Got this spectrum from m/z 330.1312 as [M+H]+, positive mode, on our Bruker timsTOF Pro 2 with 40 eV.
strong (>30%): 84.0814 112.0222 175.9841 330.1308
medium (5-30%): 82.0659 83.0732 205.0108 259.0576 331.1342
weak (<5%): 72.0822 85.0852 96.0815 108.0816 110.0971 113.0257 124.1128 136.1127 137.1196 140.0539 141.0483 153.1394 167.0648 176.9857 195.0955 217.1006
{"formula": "C14H23N3O2S2", "smiles": "CCc1ncc(S(=O)(=O)N2CCC(CN3CCCC3)C2)s1"}
